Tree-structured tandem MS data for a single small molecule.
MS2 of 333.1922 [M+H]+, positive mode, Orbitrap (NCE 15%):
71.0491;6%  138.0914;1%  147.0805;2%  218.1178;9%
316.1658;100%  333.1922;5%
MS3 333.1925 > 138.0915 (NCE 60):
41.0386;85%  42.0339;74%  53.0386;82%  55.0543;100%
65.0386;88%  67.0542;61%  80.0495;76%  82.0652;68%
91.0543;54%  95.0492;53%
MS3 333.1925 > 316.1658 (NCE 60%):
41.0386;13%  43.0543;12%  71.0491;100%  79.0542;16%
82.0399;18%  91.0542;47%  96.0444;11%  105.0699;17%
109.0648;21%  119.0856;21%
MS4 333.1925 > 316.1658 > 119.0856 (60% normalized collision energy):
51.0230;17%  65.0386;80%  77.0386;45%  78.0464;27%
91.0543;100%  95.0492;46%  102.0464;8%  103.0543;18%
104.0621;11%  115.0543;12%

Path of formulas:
C17H25N4O3+ -(H3N)-> C17H22N3O3+ -(C8H11N3O3)-> C9H11+
- What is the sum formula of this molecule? C17H24N4O3
- 2D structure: Cc1ccccc1OCC(O)Cn1cc(C(N)C2CCCO2)nn1
